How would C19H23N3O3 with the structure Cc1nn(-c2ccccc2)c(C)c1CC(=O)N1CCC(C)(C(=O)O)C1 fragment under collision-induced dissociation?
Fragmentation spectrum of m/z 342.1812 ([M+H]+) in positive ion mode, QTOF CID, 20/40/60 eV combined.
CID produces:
130.0661:2% | 143.0741:4% | 144.0817:10% | 185.1085:59% | 213.1035:6% | 342.1834:100%
